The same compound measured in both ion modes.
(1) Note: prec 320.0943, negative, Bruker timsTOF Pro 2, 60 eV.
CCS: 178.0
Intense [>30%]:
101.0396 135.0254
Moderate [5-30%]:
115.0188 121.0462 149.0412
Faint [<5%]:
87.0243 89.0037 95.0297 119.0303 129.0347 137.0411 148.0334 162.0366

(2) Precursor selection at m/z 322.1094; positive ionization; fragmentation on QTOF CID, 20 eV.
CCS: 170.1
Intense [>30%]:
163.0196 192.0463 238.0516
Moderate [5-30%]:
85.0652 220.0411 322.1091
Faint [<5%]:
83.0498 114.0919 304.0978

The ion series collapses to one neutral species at 321.1016 from 320.0943 as [M-H]-, 321.1021 from 322.1094 as [M+H]+.
formula: C16H16FNO5
fragments: from the [M-H]- precursor, 135.0254 C8H4FO-, 121.0462 C8H6F-, 115.0188 C8H3O-, 101.0396 C8H5-
smiles: O=C(c1cc2cc(F)ccc2o1)N(CC(=O)O)C1CCOCC1
name: 2-[1-(5-fluoro-1-benzofuran-2-yl)-N-(oxan-4-yl)formamido]acetic acid
